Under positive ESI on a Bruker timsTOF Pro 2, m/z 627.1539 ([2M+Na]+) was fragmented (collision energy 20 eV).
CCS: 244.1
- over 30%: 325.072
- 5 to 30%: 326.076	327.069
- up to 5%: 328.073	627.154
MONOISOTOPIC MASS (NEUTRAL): 302.0822
Top-ranked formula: C16H15ClN2O2
